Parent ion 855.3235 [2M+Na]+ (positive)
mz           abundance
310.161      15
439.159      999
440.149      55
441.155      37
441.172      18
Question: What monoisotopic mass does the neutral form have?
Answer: 416.1671
Question: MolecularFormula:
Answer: C24H24N4OS
Question: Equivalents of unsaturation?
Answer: 15
Question: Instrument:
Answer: Bruker timsTOF Pro 2
Question: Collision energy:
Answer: 40 eV
Question: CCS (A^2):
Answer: 288.2
